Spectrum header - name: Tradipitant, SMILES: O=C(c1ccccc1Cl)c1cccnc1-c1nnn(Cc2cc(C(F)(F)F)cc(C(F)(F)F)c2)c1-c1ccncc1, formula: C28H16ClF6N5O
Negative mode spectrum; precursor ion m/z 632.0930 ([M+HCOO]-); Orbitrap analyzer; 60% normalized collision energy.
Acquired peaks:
44.9978; 0.15 | 68.9953; 0.15 | 166.0658; 0.06 | 173.0015; 0.06 | 192.0449; 0.05 | 193.0076; 0.10 | 213.0137; 0.80 | 228.0215; 1.00 | 238.0088; 0.04 | 253.0153; 0.04 | 257.0032; 0.04 | 307.0738; 0.08 | 348.0742; 0.03 | 377.0758; 0.03 | 378.0629; 0.06 | 444.0714; 0.04
